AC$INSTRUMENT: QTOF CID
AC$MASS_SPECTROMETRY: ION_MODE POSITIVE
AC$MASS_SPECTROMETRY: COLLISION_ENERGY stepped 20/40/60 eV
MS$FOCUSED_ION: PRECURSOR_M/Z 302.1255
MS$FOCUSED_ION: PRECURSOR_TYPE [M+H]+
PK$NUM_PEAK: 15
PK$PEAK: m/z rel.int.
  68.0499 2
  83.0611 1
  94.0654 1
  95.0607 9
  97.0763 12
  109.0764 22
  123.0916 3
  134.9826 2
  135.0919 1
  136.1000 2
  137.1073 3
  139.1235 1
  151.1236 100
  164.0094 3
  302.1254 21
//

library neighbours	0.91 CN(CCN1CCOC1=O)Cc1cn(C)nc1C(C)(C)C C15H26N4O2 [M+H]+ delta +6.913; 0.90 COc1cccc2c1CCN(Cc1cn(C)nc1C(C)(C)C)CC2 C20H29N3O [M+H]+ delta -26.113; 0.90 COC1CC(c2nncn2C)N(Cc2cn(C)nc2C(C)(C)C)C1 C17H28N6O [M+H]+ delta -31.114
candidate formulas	C11H24FNO3S2 (+0.2 ppm), C12H17F2N5S (+3.2 ppm), C14H18ClF2N3 (+8.3 ppm), C7H20FN7OS2 (+9.1 ppm); 34 CHNOPSFCl formulas within 10 ppm
formula	C12H17F2N5S
fragments	164.0094 C4H4F2N3S+, 151.1236 C9H15N2+, 123.0916 C7H11N2+, 97.0763 C5H9N2+, 95.0607 C5H7N2+
groups	pyrazole
smiles	Cn1cc(CNc2nnc(C(F)F)s2)c(C(C)(C)C)n1
